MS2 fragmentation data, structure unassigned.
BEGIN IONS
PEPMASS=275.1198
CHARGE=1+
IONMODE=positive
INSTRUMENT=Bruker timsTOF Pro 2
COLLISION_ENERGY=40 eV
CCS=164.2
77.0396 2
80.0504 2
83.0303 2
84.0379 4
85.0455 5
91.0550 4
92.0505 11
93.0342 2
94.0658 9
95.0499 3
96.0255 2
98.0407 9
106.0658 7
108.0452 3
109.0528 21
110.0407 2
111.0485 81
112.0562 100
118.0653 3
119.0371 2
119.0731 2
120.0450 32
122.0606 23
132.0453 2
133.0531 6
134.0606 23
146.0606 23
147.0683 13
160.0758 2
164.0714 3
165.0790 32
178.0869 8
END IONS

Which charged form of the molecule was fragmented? [M+H]+
So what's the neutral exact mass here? 274.1118
Precursor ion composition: C15H16FN2O2+
Key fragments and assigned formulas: 165.0790 C9H11NO2+; 147.0683 C9H9NO+; 112.0562 C6H7FN+; 111.0485 C6H6FN+; 98.0407 C5H5FN+
What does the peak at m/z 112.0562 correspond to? C6H7FN+
Which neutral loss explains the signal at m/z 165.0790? C6H5FN
Give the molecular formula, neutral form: C15H15FN2O2
How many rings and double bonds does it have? 9
Groups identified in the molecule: alcohol; aniline nitrogen; benzene ring; pyridine; aryl fluoride
Give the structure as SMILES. OCC1CN(Cc2cncc(F)c2)c2ccccc2O1
